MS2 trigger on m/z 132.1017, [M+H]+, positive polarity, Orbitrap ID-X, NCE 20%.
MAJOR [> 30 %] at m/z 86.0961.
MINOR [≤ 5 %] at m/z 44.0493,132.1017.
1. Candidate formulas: C6H13NO2 (-1.6 ppm)
2. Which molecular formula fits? C6H13NO2
3. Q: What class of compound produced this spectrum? Carboxylic acids and derivatives / Amino acids, peptides, and analogues
4. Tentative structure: CC(C)CC(N)C(=O)O
5. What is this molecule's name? L-leucine
6. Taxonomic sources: Caenorhabditis elegans, Homo sapiens, Saccharomyces cerevisiae and others
